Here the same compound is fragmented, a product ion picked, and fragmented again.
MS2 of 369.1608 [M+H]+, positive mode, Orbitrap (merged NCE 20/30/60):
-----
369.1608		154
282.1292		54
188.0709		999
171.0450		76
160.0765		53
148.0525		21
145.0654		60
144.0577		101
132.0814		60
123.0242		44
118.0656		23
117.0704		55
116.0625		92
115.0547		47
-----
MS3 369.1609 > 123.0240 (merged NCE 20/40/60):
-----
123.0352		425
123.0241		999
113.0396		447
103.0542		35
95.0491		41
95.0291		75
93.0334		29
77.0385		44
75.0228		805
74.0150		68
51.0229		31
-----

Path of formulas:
C21H22FN2O3+ -(C14H18N2O2)-> C7H4FO+
{"formula": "C21H21FN2O3", "smiles": "O=C1CCCc2cc(C(=O)N3CCOC(c4ccc(F)cc4)C3)ccc2N1", "name": "7-[2-(4-fluorophenyl)morpholine-4-carbonyl]-2,3,4,5-tetrahydro-1H-1-benzazepin-2-one"}
